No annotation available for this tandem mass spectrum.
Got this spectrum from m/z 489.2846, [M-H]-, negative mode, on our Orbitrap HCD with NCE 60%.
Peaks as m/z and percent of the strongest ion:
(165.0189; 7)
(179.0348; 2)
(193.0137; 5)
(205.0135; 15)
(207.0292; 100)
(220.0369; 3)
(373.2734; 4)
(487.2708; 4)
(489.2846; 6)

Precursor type [M-H]-; M(neutral) = 489.2846 + 1.0073 = 490.2919 Da.
5 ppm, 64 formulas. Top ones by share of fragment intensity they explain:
C27H37F3N4O -0.1 ppm, 88%
C26H44F2O4S -2.0 ppm, 97%
C28H42O7 -2.4 ppm, 97%
C24H38F4N4O2 -2.5 ppm, 88%
C23H39N8O2P -3.0 ppm, 88%
Result: C28H42O7 (-2.4 ppm, RDBE 8). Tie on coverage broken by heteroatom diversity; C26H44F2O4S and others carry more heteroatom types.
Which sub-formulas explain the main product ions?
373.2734 C24H37O3-, loss of C4H4O4
220.0369 C11H8O5-, loss of C17H33O2
207.0292 C10H7O5-, loss of C18H34O2
205.0135 C10H5O5-, loss of C18H36O2
193.0137 C9H5O5-, loss of C19H36O2
165.0189 C8H5O4-, loss of C20H36O3
Interpreted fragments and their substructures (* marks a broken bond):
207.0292 *CC(*)c1c(O)c(C=O)c(O)c(C=O)c1O
205.0135 *CC(*)c1c(O)c(C=O)c(O)c(C=O)c1O
193.0137 *C(*)c1c(O)c(C=O)c(O)c(C=O)c1O
Output: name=Macrocarpal J; formula=C28H42O7; smiles=C1(C(C)(C)O)CCC2(C)C(C(CC(C)C)c3c(O)c(C=O)c(O)c(C=O)c3O)CCC(C)(O)C2C1
How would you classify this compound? Sesquiterpenoids
Reported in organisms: Eucalyptus globulus
